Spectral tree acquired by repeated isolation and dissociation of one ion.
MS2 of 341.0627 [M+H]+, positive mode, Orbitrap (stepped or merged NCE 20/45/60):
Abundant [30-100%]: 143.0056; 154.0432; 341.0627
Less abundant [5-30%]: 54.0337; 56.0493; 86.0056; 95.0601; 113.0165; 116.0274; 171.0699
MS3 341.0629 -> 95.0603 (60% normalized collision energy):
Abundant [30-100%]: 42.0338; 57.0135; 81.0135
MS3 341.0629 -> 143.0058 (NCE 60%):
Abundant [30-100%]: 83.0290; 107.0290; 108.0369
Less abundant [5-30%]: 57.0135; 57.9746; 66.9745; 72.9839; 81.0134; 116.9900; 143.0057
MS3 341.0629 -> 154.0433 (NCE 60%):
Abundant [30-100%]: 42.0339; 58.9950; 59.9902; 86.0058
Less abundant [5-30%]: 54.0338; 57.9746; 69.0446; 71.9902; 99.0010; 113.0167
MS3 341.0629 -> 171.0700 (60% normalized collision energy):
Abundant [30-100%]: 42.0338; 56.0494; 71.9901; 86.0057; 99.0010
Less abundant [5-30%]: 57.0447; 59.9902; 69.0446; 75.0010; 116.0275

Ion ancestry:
C14H15ClFN4OS+ -(C9H8ClFN2OS)-> C5H7N2+
C14H15ClFN4OS+ -(C7H10N4OS)-> C7H5ClF+
C14H15ClFN4OS+ -(C8H7ClFNO)-> C6H8N3S+
C14H15ClFN4OS+ -(C8H4ClFO)-> C6H11N4S+
formula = C14H14ClFN4OS
smiles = n1nc(N2CC(NC(=O)Cc3c(F)cccc3Cl)C2)sc1C
